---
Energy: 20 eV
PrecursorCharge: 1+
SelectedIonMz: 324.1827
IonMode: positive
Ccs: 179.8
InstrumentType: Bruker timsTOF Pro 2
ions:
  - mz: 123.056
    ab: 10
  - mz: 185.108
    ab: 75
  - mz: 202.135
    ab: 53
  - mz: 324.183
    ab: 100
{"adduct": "[M+H]+", "candidate_formulas": "C18H21N5O (+2.5 ppm), C14H26FNO6 (+3.1 ppm), C15H31ClNO2P (-8.3 ppm); 22 CHNOPSFCl formulas within 10 ppm", "formula": "C18H21N5O", "fragments": "202.135 C12H16N3+; 185.108 C12H13N2+; 123.056 C6H7N2O+", "smiles": "n1[nH]c(C)cc1CC(=O)NCc1ccccc1-n1nc(C)cc1C"}
